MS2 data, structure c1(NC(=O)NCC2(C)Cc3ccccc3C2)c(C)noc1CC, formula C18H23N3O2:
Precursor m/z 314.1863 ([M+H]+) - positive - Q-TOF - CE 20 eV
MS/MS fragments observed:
86.0610 100 C4H8NO+
100.0767 5 C5H10NO+
110.0610 21 C6H8NO+
127.0876 35 C6H11N2O+
143.0864 13 C11H11+
145.1020 15 C11H13+
162.1283 4 C11H16N+
258.1615 3 C15H20N3O+
314.1867 39 C18H24N3O2+
Ion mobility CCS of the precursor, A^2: 174.0
